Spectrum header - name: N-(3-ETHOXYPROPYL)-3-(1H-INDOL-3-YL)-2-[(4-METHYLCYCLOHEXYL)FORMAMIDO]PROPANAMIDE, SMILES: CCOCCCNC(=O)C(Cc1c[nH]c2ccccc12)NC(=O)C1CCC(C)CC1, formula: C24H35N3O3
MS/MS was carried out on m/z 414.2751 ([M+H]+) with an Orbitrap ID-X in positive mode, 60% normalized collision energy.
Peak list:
Big peaks [30-100%]: 159.0918 [C10H11N2+], 97.1012 [C7H13+], 58.0651 [C3H8N+], 55.0542 [C4H7+]. Mid-size peaks [5-30%]: 104.1070 [C5H14NO+], 132.0809 [C9H10N+], 130.0652 [C9H8N+], 170.0603 [C11H8NO+], 146.0601, 87.0804 [C5H11O+]. Small peaks [0-5%]: 144.0810 [C10H10N+], 182.1177 [C10H16NO2+], 69.0698 [C5H9+], 169.0763 [C11H9N2+], 160.0758 [C10H10NO+], 59.0491 [C3H7O+].
